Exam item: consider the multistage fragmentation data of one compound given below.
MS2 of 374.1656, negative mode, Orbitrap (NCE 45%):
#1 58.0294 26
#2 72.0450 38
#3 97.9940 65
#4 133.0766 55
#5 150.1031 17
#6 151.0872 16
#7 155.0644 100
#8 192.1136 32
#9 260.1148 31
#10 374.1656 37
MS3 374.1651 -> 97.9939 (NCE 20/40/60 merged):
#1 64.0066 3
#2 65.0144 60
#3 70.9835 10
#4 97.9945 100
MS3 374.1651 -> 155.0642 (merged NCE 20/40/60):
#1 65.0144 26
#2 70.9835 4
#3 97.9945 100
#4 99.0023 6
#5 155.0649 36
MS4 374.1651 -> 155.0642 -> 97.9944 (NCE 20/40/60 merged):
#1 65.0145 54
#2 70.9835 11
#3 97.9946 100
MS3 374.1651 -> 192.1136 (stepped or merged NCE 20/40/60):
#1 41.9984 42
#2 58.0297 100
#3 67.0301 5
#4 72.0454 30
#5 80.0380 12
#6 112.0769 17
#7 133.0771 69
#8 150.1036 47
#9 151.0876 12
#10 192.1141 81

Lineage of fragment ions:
C18H24N5O2S- -(C15H22N3O2)-> C3H2N2S-
C18H24N5O2S- -(C11H13N3O2)-> C7H11N2S- -(C4H9)-> C3H2N2S-
C18H24N5O2S- -(C8H10N2OS)-> C10H14N3O-
What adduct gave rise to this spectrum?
[M-H]-
State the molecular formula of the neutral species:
C18H25N5O2S
SMILES:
CC(=O)NCC1CCn2ncc(C(=O)Nc3ncc(C(C)(C)C)s3)c2C1
